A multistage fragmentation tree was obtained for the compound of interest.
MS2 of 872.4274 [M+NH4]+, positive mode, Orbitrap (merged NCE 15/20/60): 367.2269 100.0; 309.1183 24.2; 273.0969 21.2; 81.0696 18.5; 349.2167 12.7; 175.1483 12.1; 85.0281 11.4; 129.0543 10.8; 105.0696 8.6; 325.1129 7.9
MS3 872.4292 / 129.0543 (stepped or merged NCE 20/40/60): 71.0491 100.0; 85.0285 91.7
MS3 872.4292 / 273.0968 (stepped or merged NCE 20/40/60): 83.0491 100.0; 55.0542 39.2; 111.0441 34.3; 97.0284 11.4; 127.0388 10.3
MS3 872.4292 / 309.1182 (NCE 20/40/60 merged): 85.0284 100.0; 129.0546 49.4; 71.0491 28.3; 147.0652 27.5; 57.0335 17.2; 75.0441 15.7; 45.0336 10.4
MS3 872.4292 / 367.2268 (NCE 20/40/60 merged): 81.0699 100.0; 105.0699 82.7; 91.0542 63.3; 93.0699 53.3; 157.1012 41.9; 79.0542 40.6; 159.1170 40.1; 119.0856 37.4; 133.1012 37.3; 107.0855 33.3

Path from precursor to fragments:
C42H66NO18+, minus C36H57NO15 gives C6H9O3+
C42H66NO18+, minus C30H49NO11 gives C12H17O7+
C42H66NO18+, minus C30H45NO9 gives C12H21O9+
C42H66NO18+, minus C18H35NO15 gives C24H31O3+
What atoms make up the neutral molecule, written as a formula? C42H62O18. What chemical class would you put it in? Steroid lactones. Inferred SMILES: CC1OC(OC2C(OC3C(O)C(CO)OC(OC4C=C5CCC6C(CCC7(C)C(c8ccc(=O)oc8)CCC67O)C5(C)CC4)C3O)OC(CO)C(O)C2O)C(O)C(O)C1O.
